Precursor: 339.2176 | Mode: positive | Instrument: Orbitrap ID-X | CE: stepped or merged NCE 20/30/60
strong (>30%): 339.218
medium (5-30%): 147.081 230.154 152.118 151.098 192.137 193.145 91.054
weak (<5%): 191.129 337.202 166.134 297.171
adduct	[M+H]+
neutral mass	338.2107
precursor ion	C20H27N4O+
fragments	152.118 C8H14N3+, 151.098 C7H11N4+, 147.081 C10H11O+
diagnostic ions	91.054 = benzyl/tropylium
formula	C20H26N4O
rdbe	10
groups	amide; aniline nitrogen; benzene ring; pyrrolidine; pyrimidine
smiles	C(=O)(CCCc1ccccc1)Nc1c(C)nc(N2CCCC2)nc1C
